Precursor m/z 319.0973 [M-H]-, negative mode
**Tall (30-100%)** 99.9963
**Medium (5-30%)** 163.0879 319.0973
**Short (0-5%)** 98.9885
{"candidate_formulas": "C15H17ClN4O2 (+1.8 ppm), C14H25O2PS2 (+3.8 ppm), C10H17ClF4N4O (+5.9 ppm), C8H11F3N10O (-7.4 ppm), C10H19F3N2O4S (+8.8 ppm); 69 CHNOPSFCl formulas within 10 ppm", "formula": "C15H17ClN4O2", "name": "4-chloro-N-{[6-(morpholin-4-yl)pyridin-3-yl]methyl}-1H-pyrrole-2-carboxamide", "smiles": "O=C(NCc1ccc(N2CCOCC2)nc1)c1cc(Cl)c[nH]1", "instrument": "Bruker timsTOF Pro 2", "collision_energy": "40 eV", "ccs": "186.2"}
